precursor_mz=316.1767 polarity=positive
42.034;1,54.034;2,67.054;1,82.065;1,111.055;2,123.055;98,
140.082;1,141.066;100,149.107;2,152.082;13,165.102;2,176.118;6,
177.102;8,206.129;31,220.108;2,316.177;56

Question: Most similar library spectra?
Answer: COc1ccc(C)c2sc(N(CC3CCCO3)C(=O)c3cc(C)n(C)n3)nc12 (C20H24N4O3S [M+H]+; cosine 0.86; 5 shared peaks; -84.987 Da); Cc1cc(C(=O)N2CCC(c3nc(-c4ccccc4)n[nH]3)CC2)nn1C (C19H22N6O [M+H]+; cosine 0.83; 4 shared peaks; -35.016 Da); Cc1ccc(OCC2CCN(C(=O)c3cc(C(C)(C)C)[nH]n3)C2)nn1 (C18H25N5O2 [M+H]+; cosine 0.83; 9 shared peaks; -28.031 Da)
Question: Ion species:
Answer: [M+H]+
Question: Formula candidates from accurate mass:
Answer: C16H21N5O2 (-0.3 ppm), C10H27Cl2N7 (-3.4 ppm), C15H25NO6 (+3.9 ppm); 12 CHNOPSFCl formulas within 5 ppm
Question: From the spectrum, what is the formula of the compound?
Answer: C16H21N5O2
Question: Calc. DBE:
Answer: 9
Question: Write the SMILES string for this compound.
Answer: Cc1ccc(OCC2CCN(C(=O)c3cc(C)nn3C)C2)nn1
Question: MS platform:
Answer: Orbitrap ID-X
Question: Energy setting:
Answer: merged NCE 20/30/60
